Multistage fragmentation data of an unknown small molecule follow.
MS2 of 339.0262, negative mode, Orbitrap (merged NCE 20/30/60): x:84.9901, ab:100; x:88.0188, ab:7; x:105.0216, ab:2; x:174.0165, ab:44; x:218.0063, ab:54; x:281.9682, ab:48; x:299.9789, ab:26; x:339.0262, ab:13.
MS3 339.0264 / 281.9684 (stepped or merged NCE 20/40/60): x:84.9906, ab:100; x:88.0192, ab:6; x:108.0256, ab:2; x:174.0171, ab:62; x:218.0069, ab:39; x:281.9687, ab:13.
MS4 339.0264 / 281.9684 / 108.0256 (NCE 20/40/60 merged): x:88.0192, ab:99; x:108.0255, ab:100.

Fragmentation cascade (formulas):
C11H10F3N2O5S-, minus C3H7N gives C8H3F3NO5S-
1. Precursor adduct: [M-H]-
2. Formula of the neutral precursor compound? C11H11F3N2O5S
3. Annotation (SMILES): O=C(O)c1ccc(OC(F)(F)F)c(NS(=O)(=O)N2CCC2)c1
